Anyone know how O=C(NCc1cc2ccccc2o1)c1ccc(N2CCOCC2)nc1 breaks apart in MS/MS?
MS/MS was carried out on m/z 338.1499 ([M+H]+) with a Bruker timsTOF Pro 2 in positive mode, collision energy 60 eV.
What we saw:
mz 208.109; relInt 5; ann C10H14N3O2+ / mz 190.099; relInt 4; ann C10H12N3O+ / mz 176.083; relInt 7; ann C9H10N3O+ / mz 164.095; relInt 8; ann C9H12N2O+
mz 164.082; relInt 24; ann C8H10N3O+ / mz 163.087; relInt 4; ann C9H11N2O+ / mz 149.071; relInt 4; ann C8H9N2O+ / mz 147.056; relInt 14; ann C8H7N2O+
mz 146.075; relInt 6 / mz 133.077; relInt 6; ann C8H9N2+ / mz 131.050; relInt 100; ann C9H7O+ / mz 121.040; relInt 4; ann C6H5N2O+
mz 120.069; relInt 25; ann C7H8N2+ / mz 120.045; relInt 4; ann C7H6NO+ / mz 119.061; relInt 28; ann C7H7N2+ / mz 107.061; relInt 3; ann C6H7N2+
mz 103.055; relInt 14; ann C8H7+ / mz 92.050; relInt 4 / mz 78.035; relInt 11; ann C5H4N+ / mz 77.039; relInt 13; ann C6H5+
CCS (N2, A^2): 193.7
